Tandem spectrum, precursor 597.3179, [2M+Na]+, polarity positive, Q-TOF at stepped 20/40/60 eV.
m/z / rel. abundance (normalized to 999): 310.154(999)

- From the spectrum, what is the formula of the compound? C16H21N3O2
